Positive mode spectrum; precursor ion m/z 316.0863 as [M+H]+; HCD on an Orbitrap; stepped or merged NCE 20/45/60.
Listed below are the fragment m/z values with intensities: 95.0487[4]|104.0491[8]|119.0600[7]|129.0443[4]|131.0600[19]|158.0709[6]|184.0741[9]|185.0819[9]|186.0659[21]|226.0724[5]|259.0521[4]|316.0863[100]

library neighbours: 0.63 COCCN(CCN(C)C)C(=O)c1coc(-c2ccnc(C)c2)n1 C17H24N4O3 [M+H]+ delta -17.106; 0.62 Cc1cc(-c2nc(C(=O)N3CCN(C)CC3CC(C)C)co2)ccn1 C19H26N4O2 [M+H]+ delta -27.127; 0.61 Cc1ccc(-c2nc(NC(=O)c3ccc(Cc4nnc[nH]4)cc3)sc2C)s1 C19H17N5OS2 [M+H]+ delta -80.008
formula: C14H13N5O2S
precursor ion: C14H14N5O2S+
fragments: 226.0724 C11H8N5O+; 185.0819 C10H9N4+; 184.0741 C10H8N4+
smiles: CC(=O)CSc1nnc(-c2cnn(-c3ccccc3)c2N)o1
name: 1-{[5-(5-amino-1-phenyl-1H-pyrazol-4-yl)-1,3,4-oxadiazol-2-yl]sulfanyl}acetone
